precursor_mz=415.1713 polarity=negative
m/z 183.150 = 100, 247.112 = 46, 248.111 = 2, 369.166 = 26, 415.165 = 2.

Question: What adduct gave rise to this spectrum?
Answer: [M+HCOO]-
Question: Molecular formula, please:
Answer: C18H27FN2O3S
Question: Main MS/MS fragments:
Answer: 369.166 C18H26FN2O3S-; 247.112 C10H19N2O3S-; 183.150 C10H19N2O-
Question: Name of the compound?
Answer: N-({1-[(2-fluoro-4-methylphenyl)methanesulfonyl]piperidin-3-yl}methyl)-2-methylpropanamide
Question: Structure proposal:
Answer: Cc1ccc(CS(=O)(=O)N2CCCC(CNC(=O)C(C)C)C2)c(F)c1
Question: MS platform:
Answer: Bruker timsTOF Pro 2
Question: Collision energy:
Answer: 20 eV
Question: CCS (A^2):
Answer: 196.3
